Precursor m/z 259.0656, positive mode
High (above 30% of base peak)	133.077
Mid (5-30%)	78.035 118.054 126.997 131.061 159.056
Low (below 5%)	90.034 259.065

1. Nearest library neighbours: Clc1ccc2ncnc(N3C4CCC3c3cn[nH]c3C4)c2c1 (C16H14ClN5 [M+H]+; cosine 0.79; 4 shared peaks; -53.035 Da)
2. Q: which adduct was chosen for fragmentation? [M+H]+
3. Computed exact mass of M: 258.0575
4. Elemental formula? C12H10N4OS
5. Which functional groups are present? amide; pyridine; imidazole; thiazole
6. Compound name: 2-methyl-N-(1,3-thiazol-2-yl)imidazo[1,2-a]pyridine-3-carboxamide
7. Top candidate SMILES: Cc1nc2ccccn2c1C(=O)Nc1nccs1
8. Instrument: Bruker timsTOF Pro 2
9. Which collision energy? 40 eV
10. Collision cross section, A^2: 152.9
